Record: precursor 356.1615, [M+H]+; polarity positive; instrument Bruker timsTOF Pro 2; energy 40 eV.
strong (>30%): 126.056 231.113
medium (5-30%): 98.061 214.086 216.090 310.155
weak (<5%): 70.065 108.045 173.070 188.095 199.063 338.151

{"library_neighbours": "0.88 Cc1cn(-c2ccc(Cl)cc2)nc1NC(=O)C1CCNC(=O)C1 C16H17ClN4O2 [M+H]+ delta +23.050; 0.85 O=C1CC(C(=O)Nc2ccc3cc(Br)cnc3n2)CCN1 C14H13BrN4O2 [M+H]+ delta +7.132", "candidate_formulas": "C19H21N3O4 (+2.9 ppm), C11H23ClF5N5 (-5.6 ppm), C24H21NO2 (-8.5 ppm); 59 CHNOPSFCl formulas within 10 ppm", "formula": "C19H21N3O4", "fragments": "231.113 C13H15N2O2+; 126.056 C6H8NO2+; 98.061 C5H8NO+", "groups": "amide, lactam, methoxy, benzene ring, pyridine", "smiles": "COc1cc(OC)cc(-c2cccc(NC(=O)C3CCNC(=O)C3)n2)c1"}
